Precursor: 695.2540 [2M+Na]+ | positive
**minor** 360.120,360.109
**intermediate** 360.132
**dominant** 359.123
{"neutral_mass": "336.1335", "formula": "C17H16N6O2", "fragments": "359.123 C17H16N6NaO2+", "rdbe": "13", "instrument": "Bruker timsTOF Pro 2", "collision_energy": "40 eV", "ccs": "249.4"}
